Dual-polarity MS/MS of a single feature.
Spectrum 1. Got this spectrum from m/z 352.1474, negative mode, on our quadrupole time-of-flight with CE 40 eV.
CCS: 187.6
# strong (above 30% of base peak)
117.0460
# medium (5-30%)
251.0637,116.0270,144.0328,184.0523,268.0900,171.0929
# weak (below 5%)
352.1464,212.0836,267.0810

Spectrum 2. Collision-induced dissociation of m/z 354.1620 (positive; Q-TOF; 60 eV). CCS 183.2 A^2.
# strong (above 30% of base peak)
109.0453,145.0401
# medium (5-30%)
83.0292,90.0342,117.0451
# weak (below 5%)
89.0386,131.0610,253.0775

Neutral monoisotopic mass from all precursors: 353.1547 from 352.1474 as [M-H]-; 353.1547 from 354.1620 as [M+H]+.
Elemental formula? C20H20FN3O2
Write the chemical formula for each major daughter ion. from the [M+H]+ precursor, 145.0401 C8H5N2O+, 117.0451 C7H5N2+, 109.0453 C7H6F+, 89.0386 C7H5+
Deduced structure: O=C(c1n[nH]c2ccccc12)N(Cc1cccc(F)c1)CC1CCCO1
